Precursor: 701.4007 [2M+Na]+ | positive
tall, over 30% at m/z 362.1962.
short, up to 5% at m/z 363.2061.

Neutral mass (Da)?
339.2059
Anyone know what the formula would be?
C19H25N5O
Which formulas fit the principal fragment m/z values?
362.1962 C19H25N5NaO+
Instrument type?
Bruker timsTOF Pro 2
CE:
20 eV
CCS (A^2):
276.3
